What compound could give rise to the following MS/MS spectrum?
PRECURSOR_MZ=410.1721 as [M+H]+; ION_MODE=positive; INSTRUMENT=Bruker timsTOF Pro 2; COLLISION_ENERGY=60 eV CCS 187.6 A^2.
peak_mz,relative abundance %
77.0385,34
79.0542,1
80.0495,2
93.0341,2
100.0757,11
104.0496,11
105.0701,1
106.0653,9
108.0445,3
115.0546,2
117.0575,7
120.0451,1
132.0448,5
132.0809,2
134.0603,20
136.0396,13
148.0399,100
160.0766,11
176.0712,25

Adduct [M+H]+ -> M = 410.1721 - 1.0073 = 409.1648 Da
Accurate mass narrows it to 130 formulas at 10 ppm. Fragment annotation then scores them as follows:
C19H24FN3O6 -0.2 ppm, 100%
C15H23N9O3S +0.9 ppm, 100%
C20H28NO6P -1.5 ppm, 100%
C21H28ClNO5 -1.9 ppm, 100%
C22H23N3O5 +2.6 ppm, 100%
Rather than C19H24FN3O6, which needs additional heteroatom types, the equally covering C22H23N3O5 is selected (+2.6 ppm, RDBE 13).
Top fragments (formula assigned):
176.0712 C10H10NO2+, loss of C12H14N2O3
160.0766 C10H10NO+, loss of C12H14N2O4
148.0399 C8H6NO2+, loss of C14H18N2O3
136.0396 C7H6NO2+, loss of C15H18N2O3
134.0603 C8H8NO+, loss of C14H16N2O4
106.0653 C7H8N+, loss of C15H16N2O5
104.0496 C7H6N+, loss of C15H18N2O5
100.0757 C5H10NO+, loss of C17H14N2O4
77.0385 C6H5+, loss of C16H19N3O5; phenyl
Explained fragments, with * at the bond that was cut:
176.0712 *CCCn1c(=O)oc2ccccc21
148.0399 *Cn1c(=O)oc2ccccc21
136.0396 *n1c(=O)oc2ccccc21
134.0603 *C1CN(*)c2ccccc2O1
The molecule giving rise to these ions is CN(C)C(=O)C1CN(C(=O)CCCn2c(=O)oc3ccccc32)c2ccccc2O1 (C22H23N3O5).
